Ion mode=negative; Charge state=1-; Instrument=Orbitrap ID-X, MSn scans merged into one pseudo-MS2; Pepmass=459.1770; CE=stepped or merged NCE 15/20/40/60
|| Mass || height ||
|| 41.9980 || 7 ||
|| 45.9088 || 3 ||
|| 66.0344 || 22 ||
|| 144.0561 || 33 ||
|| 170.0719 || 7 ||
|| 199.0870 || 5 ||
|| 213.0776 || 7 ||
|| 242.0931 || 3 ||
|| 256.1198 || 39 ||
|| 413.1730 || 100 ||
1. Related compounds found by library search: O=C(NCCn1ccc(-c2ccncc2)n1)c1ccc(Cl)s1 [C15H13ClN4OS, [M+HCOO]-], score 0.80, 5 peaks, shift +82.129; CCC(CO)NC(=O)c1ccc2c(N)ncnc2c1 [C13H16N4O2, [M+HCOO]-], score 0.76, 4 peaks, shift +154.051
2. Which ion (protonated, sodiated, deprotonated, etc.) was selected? [M+HCOO]-
3. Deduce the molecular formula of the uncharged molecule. C23H22N6O2
4. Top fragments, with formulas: 413.1730 C23H21N6O2-; 256.1198 C13H14N5O-; 144.0561 C8H6N3-; 66.0344 C4H4N-; 41.9980 CNO-
5. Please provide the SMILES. O=C(Cc1c[nH]c2ccccc12)N1CCN(C(=O)c2cc(-c3ccncc3)n[nH]2)CC1
6. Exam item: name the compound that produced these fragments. 2-(1H-INDOL-3-YL)-1-{4-[5-(PYRIDIN-4-YL)-1H-PYRAZOLE-3-CARBONYL]PIPERAZIN-1-YL}ETHAN-1-ONE
